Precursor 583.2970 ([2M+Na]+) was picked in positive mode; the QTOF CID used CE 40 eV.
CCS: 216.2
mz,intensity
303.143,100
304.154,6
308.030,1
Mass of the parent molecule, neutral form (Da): 280.1535
Suggest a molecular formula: C13H20N4O3
Annotated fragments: 303.143 C13H20N4NaO3+
How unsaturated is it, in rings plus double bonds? 6
